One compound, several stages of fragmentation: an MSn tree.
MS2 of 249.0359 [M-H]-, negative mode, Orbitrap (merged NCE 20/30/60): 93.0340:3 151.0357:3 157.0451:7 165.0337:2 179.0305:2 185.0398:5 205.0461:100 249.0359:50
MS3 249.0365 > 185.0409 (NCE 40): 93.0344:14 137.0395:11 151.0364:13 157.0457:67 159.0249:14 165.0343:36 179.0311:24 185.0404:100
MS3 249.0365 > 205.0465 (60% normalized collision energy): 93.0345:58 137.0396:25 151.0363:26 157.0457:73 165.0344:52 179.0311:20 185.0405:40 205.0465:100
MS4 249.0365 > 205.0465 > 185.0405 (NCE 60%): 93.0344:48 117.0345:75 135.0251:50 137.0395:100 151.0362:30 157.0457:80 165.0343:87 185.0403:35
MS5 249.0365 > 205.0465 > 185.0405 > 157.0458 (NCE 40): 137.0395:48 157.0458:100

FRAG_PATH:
C13H7F2O3- -(CHFO2)-> C12H6FO-
C13H7F2O3- -(CO2)-> C12H7F2O- -(FH)-> C12H6FO- -(CO)-> C11H6F-
What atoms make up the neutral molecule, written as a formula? C13H8F2O3. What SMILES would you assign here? Fc1ccc(-c2ccc(O)c(C(=O)O)c2)c(F)c1. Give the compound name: diflunisal.
